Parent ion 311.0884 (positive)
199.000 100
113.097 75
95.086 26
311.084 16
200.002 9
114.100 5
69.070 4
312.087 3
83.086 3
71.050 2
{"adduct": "[M+H]+", "candidate_formulas": "C14H18N2O2S2 (+0.5 ppm), C9H11ClN10O (+1.7 ppm), C8H15ClF4N4O2 (-2.7 ppm), C9H10F4N6O2 (+3.2 ppm), C11H11FN6O4 (-4.7 ppm); 68 CHNOPSFCl formulas within 10 ppm", "formula": "C14H18N2O2S2", "precursor_ion": "C14H19N2O2S2+", "fragments": "199.000 C7H7N2OS2+, 113.097 C7H13O+, 95.086 C7H11+, 69.070 C5H9+", "smiles": "CC(Sc1nc2ccsc2c(=O)n1C)C1CCOCC1", "instrument": "Bruker timsTOF Pro 2", "collision_energy": "20 eV", "ccs": "165.7"}
